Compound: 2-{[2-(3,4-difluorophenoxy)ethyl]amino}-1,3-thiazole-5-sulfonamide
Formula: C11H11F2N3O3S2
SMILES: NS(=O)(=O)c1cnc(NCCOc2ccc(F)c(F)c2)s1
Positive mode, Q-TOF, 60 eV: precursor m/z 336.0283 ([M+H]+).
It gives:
mz,intensity
69.976,6
70.984,13
72.999,8
83.991,8
96.999,5
97.994,100
98.007,23
99.015,22
100.011,6
100.023,10
109.046,7
111.002,11
125.018,39
126.025,29
127.034,22
206.006,7
CCS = 176.8
